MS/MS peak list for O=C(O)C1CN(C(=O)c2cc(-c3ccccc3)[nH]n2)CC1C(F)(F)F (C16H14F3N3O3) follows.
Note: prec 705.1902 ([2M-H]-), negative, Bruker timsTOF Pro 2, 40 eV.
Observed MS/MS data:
352.092;100(C16H13F3N3O3-)  332.085;7(C16H12F2N3O3-)  288.096;10(C15H12F2N3O-)  268.089;14(C15H11FN3O-)  186.067;14(C10H8N3O-)
Collision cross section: 244.0
